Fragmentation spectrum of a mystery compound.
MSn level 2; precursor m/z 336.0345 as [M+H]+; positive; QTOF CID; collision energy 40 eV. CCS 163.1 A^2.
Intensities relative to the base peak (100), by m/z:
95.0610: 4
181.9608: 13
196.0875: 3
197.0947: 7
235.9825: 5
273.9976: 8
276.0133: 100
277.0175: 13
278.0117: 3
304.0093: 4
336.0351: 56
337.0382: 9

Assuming [M+H]+, what neutral mass results? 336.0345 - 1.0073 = 335.0272 Da.
Allowing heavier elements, C14H14BrN3O2 fits at +0.8 ppm (RDBE 9).
The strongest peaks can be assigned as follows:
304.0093 C13H11BrN3O+, loss of methanol (CH4O)
276.0133 C12H11BrN3+, loss of C2H4O2
273.9976 C12H9BrN3+, loss of C2H6O2
235.9825 C9H7BrN3+, loss of C5H8O2
196.0875 C12H10N3+, loss of C2H5BrO2
Portions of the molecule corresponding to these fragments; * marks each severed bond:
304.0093 *C(=O)C1CCn2c(nnc2-c2ccccc2Br)C1
276.0133 *C1CCn2c(nnc2-c2ccccc2Br)C1
273.9976 *C1CCn2c(nnc2-c2ccccc2Br)C1
196.0875 *c1ccccc1-c1nnc2n1CCC(*)C2
Pretty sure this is COC(=O)C1CCn2c(nnc2-c2ccccc2Br)C1 - formula checks out as C14H14BrN3O2.
